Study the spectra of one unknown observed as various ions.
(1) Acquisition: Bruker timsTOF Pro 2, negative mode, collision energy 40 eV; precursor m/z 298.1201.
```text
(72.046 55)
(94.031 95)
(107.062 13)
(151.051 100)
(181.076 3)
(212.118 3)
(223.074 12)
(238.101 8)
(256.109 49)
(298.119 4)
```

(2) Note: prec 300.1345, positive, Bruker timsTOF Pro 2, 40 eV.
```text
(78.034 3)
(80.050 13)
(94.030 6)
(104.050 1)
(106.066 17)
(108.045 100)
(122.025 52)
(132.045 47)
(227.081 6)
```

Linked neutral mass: 299.1274 from 298.1201 as [M-H]-, 299.1272 from 300.1345 as [M+H]+
Formula	C16H17N3O3
Fragments	from the [M+H]+ precursor, 132.045 C8H6NO+; 122.025 C6H4NO2+; 108.045 C6H6NO+; 106.066 C7H8N+; 80.050 C5H6N+
Smiles	CC(=O)N(C)Cc1ccccc1NC(=O)c1cccnc1O
